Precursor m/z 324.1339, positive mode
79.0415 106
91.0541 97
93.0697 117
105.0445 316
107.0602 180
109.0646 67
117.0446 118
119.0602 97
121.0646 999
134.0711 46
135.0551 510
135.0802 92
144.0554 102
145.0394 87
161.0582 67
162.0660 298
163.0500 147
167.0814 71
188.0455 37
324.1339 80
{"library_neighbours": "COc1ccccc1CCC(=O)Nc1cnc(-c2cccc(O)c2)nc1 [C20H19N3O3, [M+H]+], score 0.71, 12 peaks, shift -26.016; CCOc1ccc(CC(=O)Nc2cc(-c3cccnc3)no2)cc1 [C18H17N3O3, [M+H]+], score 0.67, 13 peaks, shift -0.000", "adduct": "[M+H]+", "formula": "C18H17N3O3", "precursor_ion": "C18H18N3O3+", "smiles": "C(=O)(CCc1ccccc1OC)Nc1cc(-c2cccnc2)no1", "name": "3-(2-METHOXYPHENYL)-N-[3-(PYRIDIN-3-YL)-1,2-OXAZOL-5-YL]PROPANAMIDE", "instrument": "Orbitrap ID-X", "collision_energy": "45% (normalized)"}
